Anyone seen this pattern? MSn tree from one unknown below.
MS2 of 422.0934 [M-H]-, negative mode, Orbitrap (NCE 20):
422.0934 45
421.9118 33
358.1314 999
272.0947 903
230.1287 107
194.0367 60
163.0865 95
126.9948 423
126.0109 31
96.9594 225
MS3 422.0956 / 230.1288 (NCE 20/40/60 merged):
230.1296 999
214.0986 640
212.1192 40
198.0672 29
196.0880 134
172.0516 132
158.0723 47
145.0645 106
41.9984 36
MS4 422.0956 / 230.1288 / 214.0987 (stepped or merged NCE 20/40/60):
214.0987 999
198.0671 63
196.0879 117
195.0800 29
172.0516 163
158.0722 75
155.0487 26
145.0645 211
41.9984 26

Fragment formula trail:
C19H21ClN3O4S-, minus C6H5ClO3S gives C13H16N3O-, minus CH4 gives C12H12N3O-
Q: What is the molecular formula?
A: C19H22ClN3O4S
Q: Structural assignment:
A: Cc1cc2c(cc1NC(=O)C(C)(C)Oc1ccc(Cl)cc1)N(C)S(=O)(=O)N2C
